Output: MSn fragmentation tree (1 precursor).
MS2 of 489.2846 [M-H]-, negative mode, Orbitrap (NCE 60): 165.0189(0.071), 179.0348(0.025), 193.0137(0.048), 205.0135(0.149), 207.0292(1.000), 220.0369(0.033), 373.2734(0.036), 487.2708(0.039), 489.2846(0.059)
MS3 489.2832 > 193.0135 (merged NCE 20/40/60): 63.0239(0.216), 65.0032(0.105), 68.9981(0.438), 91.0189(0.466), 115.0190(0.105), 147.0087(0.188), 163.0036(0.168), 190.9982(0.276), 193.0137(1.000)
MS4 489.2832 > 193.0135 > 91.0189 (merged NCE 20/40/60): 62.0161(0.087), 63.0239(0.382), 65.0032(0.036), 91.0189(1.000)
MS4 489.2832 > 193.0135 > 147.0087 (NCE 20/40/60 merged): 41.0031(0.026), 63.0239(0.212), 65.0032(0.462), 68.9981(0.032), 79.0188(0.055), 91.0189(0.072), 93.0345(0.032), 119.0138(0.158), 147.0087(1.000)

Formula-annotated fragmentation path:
C28H41O7- -(C19H36O2)-> C9H5O5- -(CH2O2)-> C8H3O3-
Question: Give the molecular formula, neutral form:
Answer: C28H42O7
Question: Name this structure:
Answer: Macrocarpal J
Question: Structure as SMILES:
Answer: CC(C)CC(c1c(O)c(C=O)c(O)c(C=O)c1O)C1CCC(C)(O)C2CC(C(C)(C)O)CCC12C
Question: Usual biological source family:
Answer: Myrtaceae
